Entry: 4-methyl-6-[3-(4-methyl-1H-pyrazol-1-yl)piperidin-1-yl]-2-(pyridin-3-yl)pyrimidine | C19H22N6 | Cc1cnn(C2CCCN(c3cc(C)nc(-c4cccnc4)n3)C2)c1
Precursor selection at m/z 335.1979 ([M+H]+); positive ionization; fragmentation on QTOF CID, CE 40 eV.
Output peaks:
| m/z | rel. int. | ion |
|---|---|---|
| 170.072 | 50 | C10H8N3+ |
| 199.098 | 150 | C11H11N4+ |
| 225.114 | 445 | C13H13N4+ |
| 253.145 | 999 | C15H17N4+ |
| 335.198 | 30 | C19H23N6+ |
Ion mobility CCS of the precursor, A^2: 179.9
